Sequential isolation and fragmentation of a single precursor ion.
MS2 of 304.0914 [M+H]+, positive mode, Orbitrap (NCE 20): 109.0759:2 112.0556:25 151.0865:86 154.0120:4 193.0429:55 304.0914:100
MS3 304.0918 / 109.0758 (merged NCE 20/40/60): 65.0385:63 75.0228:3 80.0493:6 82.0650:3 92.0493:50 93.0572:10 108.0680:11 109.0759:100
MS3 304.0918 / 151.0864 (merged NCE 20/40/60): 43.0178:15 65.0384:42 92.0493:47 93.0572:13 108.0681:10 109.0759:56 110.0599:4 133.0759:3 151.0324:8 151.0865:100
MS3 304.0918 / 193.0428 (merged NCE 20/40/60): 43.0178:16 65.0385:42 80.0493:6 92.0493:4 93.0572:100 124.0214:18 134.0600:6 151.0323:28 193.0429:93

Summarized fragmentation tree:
C15H15FN3OS+, minus C9H6FNOS gives C6H9N2+
C15H15FN3OS+, minus C7H4FNS gives C8H11N2O+
C15H15FN3OS+, minus C6H6FN gives C9H9N2OS+
Question: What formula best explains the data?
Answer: C15H14FN3OS
Question: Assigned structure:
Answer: CC(=O)Nc1ccc(NC(=S)Nc2ccc(F)cc2)cc1
